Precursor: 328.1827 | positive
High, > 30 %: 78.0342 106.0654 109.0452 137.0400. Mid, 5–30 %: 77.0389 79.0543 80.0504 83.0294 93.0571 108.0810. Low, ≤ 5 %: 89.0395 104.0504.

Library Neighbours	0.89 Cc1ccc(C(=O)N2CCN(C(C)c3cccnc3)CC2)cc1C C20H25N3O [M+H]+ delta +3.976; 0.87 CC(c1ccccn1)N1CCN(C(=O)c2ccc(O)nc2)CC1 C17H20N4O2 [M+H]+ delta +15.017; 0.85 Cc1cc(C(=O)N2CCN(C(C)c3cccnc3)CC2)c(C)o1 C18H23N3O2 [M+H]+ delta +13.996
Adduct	[M+H]+
Neutral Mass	327.1747
Formula	C19H22FN3O
Fragments	137.0400 C8H6FO+, 109.0452 C7H6F+, 106.0654 C7H8N+, 78.0342 C5H4N+, 77.0389 C6H5+
Smiles	Cc1cc(C(=O)N2CCN(C(C)c3cccnc3)CC2)ccc1F
Name	1-(4-fluoro-3-methylbenzoyl)-4-[1-(pyridin-3-yl)ethyl]piperazine
Instrument	Bruker timsTOF Pro 2
Collision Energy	60 eV
Ccs	183.6
